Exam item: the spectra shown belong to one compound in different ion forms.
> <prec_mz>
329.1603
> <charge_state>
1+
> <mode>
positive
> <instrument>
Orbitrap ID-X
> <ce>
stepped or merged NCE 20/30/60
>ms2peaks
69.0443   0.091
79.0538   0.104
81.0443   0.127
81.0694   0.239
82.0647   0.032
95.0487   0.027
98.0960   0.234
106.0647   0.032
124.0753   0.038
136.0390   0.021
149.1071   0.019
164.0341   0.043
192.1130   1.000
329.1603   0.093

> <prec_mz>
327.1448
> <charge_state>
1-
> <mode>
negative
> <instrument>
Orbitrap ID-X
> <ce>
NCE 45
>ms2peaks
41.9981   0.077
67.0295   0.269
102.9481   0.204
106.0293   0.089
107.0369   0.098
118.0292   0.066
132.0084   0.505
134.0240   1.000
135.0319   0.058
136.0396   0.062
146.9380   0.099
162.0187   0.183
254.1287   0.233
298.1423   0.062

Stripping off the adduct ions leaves 328.1530 from 329.1603 as [M+H]+, 328.1521 from 327.1448 as [M-H]-.
Molecular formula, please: C17H20N4O3. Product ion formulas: from the [M+H]+ precursor, 192.1130 C10H14N3O+; 98.0960 C6H12N+; 81.0694 C6H9+; 81.0443 C4H5N2+; 79.0538 C6H7+. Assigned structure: O=C(Nc1ccc2c(c1)OCO2)N1CCC(Cn2cccn2)CC1.
